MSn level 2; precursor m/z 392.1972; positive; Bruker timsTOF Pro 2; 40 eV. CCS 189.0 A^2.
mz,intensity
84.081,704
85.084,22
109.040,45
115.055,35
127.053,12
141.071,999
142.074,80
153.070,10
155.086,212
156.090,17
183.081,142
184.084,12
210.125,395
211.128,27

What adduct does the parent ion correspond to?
[M+H]+
State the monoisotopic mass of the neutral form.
391.1896
Precursor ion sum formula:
C23H26N3O3+
Which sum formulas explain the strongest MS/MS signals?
210.125 C10H16N3O2+; 183.081 C13H11O+; 155.086 C12H11+; 141.071 C11H9+; 84.081 C5H10N+
How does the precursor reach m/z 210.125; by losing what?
C13H10O
MolecularFormula:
C23H25N3O3
Ring/double-bond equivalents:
13
What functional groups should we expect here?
carboxylic acid, amide, benzene ring, piperidine, pyrazole
Compound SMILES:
Cc1c(C(=O)O)cnn1C1CCN(C(=O)CCc2ccc3ccccc3c2)CC1
